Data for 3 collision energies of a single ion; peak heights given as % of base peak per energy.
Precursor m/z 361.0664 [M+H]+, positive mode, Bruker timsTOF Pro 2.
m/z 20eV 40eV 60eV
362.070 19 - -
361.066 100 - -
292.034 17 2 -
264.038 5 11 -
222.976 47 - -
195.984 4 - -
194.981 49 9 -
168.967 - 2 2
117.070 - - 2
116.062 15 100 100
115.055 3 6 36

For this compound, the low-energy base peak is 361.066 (C16H18BrN4O+) and the high-energy base peak is 116.062 (C9H8+).
Main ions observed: 292.034 C14H15BrNO+, 264.038 C13H15BrN+, 222.976 C10H8BrO+, 194.981 C9H8Br+, 116.062 C9H8+, 115.055 C9H7+. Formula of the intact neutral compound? C16H17BrN4O. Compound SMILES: O=C(N1CCC(n2cncn2)C1)C1(c2ccc(Br)cc2)CC1.
